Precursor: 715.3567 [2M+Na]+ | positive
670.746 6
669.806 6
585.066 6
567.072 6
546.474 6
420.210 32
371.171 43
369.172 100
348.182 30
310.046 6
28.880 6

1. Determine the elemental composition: C18H26N4OS
2. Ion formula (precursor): C36H52N8NaO2S2+
3. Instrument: Bruker timsTOF Pro 2
4. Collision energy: 20 eV
5. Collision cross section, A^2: 269.7
